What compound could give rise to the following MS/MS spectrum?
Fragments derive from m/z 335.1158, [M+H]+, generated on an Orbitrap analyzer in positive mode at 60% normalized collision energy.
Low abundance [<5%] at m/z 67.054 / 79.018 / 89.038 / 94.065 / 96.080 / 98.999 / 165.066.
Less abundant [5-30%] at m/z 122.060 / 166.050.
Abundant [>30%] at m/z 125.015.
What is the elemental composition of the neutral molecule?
C17H19ClN2O3
Can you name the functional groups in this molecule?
ester, amide, benzene ring, aryl chloride
Q: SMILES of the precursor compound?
CCOC(=O)c1[nH]c(C)c(C(=O)NCc2cccc(Cl)c2)c1C
